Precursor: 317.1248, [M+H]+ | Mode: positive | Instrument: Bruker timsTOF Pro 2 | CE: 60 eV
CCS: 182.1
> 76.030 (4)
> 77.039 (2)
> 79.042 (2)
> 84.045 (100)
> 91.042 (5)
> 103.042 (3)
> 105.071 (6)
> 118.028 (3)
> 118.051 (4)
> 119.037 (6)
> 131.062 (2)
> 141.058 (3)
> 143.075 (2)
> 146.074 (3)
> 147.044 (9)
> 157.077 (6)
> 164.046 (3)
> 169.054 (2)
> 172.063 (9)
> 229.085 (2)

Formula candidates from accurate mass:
C15H22ClFN2S (-0.3 ppm), C15H16N4O4 (+1.2 ppm), C11H21FO9 (+1.8 ppm), C16H17FN4S (+5.5 ppm), C10H22F2N4OS2 (-8.8 ppm); 50 CHNOPSFCl formulas within 10 ppm
So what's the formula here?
C15H16N4O4
Compound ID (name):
4-[3-(4-nitrophenyl)-1,2,4-oxadiazol-5-yl]-1-(propan-2-yl)pyrrolidin-2-one
Canonical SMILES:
CC(C)N1CC(c2nc(-c3ccc([N+](=O)[O-])cc3)no2)CC1=O
